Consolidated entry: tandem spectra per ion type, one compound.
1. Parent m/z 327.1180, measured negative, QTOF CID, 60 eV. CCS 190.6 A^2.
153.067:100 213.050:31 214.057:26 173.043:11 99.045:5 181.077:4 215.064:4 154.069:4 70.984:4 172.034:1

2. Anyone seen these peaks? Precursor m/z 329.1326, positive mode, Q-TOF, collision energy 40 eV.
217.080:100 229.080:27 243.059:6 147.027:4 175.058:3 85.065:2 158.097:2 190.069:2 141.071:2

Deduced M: 328.1253 from 327.1180 as [M-H]-; 328.1253 from 329.1326 as [M+H]+.
Formula:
C18H20N2O2S
List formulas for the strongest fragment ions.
from the [M-H]- precursor, 214.057 C12H10N2S-; 213.050 C12H9N2S-; 99.045 C5H7O2-
Please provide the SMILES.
O=C(Nc1nc(-c2ccc3c(c2)CCC3)cs1)C1CCCOC1
